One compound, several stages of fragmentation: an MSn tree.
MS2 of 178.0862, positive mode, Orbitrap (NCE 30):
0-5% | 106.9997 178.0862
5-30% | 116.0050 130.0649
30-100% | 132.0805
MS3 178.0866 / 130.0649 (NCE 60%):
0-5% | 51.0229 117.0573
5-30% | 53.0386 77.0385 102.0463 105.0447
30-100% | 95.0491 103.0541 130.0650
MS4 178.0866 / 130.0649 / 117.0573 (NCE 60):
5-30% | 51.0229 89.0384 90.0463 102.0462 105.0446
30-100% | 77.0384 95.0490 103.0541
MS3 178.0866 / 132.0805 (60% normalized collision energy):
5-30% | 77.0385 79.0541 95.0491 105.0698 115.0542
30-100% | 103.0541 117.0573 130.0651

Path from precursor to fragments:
C10H12NO2+, minus CH4O2 gives C9H8N+, minus CH gives C8H7N+
C10H12NO2+, minus CH2O2 gives C9H10N+
What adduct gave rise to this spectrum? [M+H]+. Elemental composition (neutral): C10H11NO2. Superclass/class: Organoheterocyclic compounds / Tetrahydroisoquinolines. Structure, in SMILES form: O=C(O)C1Cc2ccccc2CN1.
